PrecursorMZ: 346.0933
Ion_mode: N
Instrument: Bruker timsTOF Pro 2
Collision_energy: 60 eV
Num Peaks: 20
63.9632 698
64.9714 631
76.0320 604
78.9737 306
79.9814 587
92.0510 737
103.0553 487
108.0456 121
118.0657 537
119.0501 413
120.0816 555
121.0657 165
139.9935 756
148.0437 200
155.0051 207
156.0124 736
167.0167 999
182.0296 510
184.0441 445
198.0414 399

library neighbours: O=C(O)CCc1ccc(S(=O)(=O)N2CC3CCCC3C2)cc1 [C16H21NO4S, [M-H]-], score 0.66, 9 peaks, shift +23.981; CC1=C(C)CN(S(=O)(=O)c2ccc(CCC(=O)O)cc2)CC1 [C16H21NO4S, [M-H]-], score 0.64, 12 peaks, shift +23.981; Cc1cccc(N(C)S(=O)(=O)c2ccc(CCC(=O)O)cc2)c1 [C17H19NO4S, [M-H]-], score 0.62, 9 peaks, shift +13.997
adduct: [M-H]-
neutral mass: 347.1003
candidate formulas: C15H19F2NO4S (+0.8 ppm), C13H14ClN9O (-1.2 ppm), C15H23Cl2N3S (+4.6 ppm), C11H22ClNO9 (+6.5 ppm), C13H22ClF3NO2P (-6.6 ppm); 80 CHNOPSFCl formulas within 10 ppm
formula: C15H19F2NO4S
fragments: 167.0167 C8H7O2S-; 139.9935 C6H4O2S-; 92.0510 C6H6N-
groups: carboxylic acid, sulfonamide, benzene ring
smiles: CC1(C)C(CNS(=O)(=O)c2ccc(CCC(=O)O)cc2)C1(F)F
name: 3-(4-{[(2,2-difluoro-3,3-dimethylcyclopropyl)methyl]sulfamoyl}phenyl)propanoic acid
